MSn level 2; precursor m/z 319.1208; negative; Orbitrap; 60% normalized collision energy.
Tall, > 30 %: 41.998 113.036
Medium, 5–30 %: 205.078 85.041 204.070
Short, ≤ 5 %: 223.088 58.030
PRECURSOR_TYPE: [M-H]-
What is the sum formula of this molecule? C18H16N4O2
Identify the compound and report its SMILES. CNC(=O)CNC(=O)c1cc(-c2ccccn2)nc2ccccc12
